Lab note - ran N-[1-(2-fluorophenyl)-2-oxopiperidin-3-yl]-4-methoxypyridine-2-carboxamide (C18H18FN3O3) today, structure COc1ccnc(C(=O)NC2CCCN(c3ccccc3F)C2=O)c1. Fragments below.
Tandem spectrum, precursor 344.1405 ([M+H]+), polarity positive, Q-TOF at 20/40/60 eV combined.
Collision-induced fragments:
mz:164.088; intensity:100
mz:344.141; intensity:61
mz:122.041; intensity:16
mz:108.045; intensity:12
mz:326.131; intensity:8
mz:124.057; intensity:5
mz:192.083; intensity:3
mz:95.030; intensity:2
mz:162.072; intensity:2
Collision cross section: 181.1
